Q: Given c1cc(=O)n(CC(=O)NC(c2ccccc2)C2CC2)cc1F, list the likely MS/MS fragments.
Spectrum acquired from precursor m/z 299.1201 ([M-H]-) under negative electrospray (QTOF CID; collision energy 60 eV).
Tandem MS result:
STRONG: 78.0340 / 106.0297 / 112.0204. MEDIUM: 98.0170. WEAK: 79.0190.
Ion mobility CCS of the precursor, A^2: 172.2
